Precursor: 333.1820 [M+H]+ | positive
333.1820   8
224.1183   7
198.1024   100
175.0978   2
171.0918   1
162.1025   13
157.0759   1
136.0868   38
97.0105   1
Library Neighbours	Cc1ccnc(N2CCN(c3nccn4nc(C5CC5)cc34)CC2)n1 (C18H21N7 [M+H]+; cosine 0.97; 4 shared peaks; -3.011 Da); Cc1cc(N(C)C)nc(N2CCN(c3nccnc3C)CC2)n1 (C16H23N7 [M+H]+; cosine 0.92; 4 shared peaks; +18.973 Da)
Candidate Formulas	C19H20N6 (-0.7 ppm), C11H24N8O2S (+1.3 ppm), C18H24F4O (-4.8 ppm), C8H23ClF2N10 (-5.0 ppm); 18 CHNOPSFCl formulas within 5 ppm
Formula	C19H20N6
Precursor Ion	C19H21N6+
Fragments	224.1183 C14H14N3+, 198.1024 C12H12N3+, 162.1025 C9H12N3+, 136.0868 C7H10N3+
Smiles	Cc1ccnc(N2CCN(c3ccc(-c4ccccc4)nn3)CC2)n1
Instrument	Orbitrap ID-X
Collision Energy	NCE 45
